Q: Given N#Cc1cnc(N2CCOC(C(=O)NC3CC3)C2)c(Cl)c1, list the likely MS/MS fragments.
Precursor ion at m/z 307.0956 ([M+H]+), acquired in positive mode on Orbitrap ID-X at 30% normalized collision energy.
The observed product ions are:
{58.065, 44} (C3H8N+)|{166.016, 20} (C7H5ClN3+)|{180.032, 65} (C8H7ClN3+)|{194.048, 90} (C9H9ClN3+)|{204.032, 22} (C10H7ClN3+)|{222.043, 999} (C10H9ClN3O+)|{307.094, 29} (C14H16ClN4O2+)
